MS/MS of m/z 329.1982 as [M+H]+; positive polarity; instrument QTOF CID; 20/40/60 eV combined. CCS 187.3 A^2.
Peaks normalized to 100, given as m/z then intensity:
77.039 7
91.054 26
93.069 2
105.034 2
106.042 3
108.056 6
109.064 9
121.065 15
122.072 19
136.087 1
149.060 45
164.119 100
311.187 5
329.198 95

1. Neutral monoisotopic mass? 328.1899
2. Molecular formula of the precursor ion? C18H25N4O2+
3. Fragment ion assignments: 164.119 C9H14N3+; 149.060 C9H9O2+; 91.054 C7H7+
4. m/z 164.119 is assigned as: C9H14N3+
5. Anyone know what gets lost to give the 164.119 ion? C9H11NO2
6. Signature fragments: 77.039 = phenyl
7. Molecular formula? C18H24N4O2
8. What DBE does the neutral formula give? 9
9. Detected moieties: amide; methoxy; benzene ring
10. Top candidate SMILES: COc1cc(C(=O)NCCc2nnc3n2CCCCC3)ccc1C
